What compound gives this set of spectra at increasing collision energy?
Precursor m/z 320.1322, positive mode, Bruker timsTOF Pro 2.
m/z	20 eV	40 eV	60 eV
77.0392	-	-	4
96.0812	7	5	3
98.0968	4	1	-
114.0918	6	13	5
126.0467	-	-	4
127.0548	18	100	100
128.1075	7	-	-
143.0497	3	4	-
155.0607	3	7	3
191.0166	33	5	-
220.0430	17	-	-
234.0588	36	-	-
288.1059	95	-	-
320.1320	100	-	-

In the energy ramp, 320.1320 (C17H22NO3S+) starts as the base peak and 127.0548 (C10H7+) ends as it.
Adduct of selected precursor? [M+H]+
Fragment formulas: 288.1059 C16H18NO2S+, 234.0588 C12H12NO2S+, 220.0430 C11H10NO2S+, 191.0166 C10H7O2S+, 127.0548 C10H7+, 114.0918 C6H12NO+
Formula: C17H21NO3S
What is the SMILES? COCC1CCCN(S(=O)(=O)c2cccc3ccccc23)C1
